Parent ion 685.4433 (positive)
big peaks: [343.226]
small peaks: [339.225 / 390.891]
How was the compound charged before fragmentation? [2M+H]+. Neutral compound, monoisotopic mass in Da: 342.2168. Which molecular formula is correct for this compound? C18H26N6O. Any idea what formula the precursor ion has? C36H53N12O2+. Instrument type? Bruker timsTOF Pro 2. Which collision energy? 20 eV. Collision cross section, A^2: 267.6.
